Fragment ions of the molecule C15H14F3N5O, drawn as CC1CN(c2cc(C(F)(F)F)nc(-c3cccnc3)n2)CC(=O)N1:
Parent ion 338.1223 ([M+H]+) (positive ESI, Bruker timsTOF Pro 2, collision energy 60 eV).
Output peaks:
productMz: [105.0449,131.0610,137.0326,199.0484,213.0516,224.0433,226.0591,240.0665,241.0699,253.0701,265.0694,281.1009]
abundance: [49,8,18,10,10,55,18,9,33,100,11,24]
annotation: [null,null,null,"C9H6F3N2+",null,"C10H5F3N3+","C10H7F3N3+",null,"C10H8F3N4+","C11H8F3N4+","C12H8F3N4+","C13H12F3N4+"]
Ion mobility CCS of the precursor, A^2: 182.2
